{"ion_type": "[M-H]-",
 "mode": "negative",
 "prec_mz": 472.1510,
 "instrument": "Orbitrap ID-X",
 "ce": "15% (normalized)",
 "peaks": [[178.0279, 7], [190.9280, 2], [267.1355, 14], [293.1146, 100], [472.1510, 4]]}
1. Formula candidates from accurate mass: C22H19F4N7O (-0.9 ppm), C20H28ClF4NO5 (-2.0 ppm), C14H31F3N3O7PS (+2.2 ppm); 138 CHNOPSFCl formulas within 5 ppm
2. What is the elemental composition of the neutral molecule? C22H19F4N7O
3. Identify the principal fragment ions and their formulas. 267.1355 C14H15N6-
4. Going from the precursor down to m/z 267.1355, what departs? C8H3F4NO
5. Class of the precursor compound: Organoheterocyclic compounds > Azoles > Pyrazoles
6. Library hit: AD80
7. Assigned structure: CC(C)n1nc(-c2ccc(NC(=O)Nc3cc(C(F)(F)F)ccc3F)cc2)c2c(N)ncnc21
